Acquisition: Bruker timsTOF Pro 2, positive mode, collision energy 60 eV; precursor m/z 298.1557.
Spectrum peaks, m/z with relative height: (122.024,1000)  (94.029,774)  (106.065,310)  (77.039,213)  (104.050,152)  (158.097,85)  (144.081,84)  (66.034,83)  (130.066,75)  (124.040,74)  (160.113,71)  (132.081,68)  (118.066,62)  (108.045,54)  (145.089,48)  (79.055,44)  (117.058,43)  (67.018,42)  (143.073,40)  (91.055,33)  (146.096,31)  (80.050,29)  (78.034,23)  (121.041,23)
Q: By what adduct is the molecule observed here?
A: [M+H-H2O]+
Q: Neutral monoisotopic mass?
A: 315.1583
Q: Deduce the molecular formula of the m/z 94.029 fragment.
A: C5H4NO+
Q: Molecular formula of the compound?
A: C17H21N3O3
Q: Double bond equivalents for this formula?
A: 9
Q: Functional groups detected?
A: amide; benzene ring
Q: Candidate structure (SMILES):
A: c1(CCC)noc(CCC(=O)NC2CCOc3ccccc32)n1
Q: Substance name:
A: N-(3,4-dihydro-2H-1-benzopyran-4-yl)-3-(3-propyl-1,2,4-oxadiazol-5-yl)propanamide
